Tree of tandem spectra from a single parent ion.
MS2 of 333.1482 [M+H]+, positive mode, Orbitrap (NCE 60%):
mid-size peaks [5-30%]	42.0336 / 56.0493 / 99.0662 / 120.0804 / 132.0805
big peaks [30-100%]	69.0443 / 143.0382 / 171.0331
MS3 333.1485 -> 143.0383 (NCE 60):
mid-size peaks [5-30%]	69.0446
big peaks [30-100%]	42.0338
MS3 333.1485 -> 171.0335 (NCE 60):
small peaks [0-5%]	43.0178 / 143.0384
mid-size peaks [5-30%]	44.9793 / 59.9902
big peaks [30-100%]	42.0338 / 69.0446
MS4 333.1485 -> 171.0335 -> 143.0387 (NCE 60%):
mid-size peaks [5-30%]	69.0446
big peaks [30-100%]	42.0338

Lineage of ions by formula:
C15H21N6OS+ -(C11H14N2O)-> C4H7N4S+
C15H21N6OS+ -(C10H14N2)-> C5H7N4OS+ -(CO)-> C4H7N4S+
Q: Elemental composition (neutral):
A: C15H20N6OS
Q: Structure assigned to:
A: 2-[(4-amino-5-methyl-4H-1,2,4-triazol-3-yl)sulfanyl]-1-(4-phenylpiperazin-1-yl)ethanone
Q: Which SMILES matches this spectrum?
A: N1(c2ccccc2)CCN(C(=O)CSc2nnc(C)n2N)CC1
